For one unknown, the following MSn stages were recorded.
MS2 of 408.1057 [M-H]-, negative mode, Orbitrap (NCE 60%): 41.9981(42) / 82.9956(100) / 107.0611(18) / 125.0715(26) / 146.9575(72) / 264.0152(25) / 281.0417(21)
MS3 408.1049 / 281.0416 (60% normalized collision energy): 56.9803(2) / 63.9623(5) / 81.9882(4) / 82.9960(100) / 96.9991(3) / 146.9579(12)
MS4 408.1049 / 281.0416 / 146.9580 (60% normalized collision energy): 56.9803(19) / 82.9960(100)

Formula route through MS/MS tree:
C18H22N3O4S2-, minus C6H9NO2 gives C12H13N2O2S2-, minus C8H10N2 gives C4H3O2S2-
FORMULA	C18H23N3O4S2
SMILES	c1(S(=O)(=O)Nc2ccccc2C(C)NC(=O)CCCCC(N)=O)cccs1
